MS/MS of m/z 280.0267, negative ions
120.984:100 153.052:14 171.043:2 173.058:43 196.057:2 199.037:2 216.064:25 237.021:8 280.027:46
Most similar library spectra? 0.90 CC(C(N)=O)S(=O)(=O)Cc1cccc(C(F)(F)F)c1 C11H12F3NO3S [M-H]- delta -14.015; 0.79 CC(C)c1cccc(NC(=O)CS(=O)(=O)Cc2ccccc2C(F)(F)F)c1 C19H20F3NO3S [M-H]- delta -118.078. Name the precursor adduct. [M-H]-. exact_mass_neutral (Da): 281.0333. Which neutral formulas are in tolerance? C8H4F5N5O (+1.3 ppm), C10H10F3NO3S (+2.2 ppm), C11H3F4N5 (+5.4 ppm), C11H9FN3O3P (-9.2 ppm); 41 CHNOPSFCl formulas within 10 ppm. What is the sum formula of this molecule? C10H10F3NO3S. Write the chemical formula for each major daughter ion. 237.021 C9H8F3O2S-; 120.984 C2H3NO3S-. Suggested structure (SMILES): NC(=O)CS(=O)(=O)Cc1cccc(C(F)(F)F)c1. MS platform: Bruker timsTOF Pro 2. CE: 20/40/60 eV combined. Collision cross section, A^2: 153.9.
